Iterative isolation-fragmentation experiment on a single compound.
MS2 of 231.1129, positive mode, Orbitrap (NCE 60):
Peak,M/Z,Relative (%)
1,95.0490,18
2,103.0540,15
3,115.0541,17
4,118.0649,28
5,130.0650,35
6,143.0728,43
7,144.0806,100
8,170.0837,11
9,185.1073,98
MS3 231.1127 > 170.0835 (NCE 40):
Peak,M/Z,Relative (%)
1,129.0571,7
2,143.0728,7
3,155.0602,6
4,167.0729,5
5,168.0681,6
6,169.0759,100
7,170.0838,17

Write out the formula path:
C13H15N2O2+ -(C2H5O2)-> C11H10N2+
Ion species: [M+H]+. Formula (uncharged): C13H14N2O2. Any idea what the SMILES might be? Cc1nn(-c2ccccc2)c(C)c1CC(=O)O.
